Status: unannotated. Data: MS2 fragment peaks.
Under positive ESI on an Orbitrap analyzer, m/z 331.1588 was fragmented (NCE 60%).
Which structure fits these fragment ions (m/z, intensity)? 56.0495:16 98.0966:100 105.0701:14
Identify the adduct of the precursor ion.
[M+H]+
Molecule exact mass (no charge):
330.1514
Identify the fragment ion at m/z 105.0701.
C8H9+
What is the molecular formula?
C17H22N4OS
Calc. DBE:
9
Annotation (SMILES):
Cc1ccccc1Cc1n[nH]c(SCCN2CCCC2)nc1=O
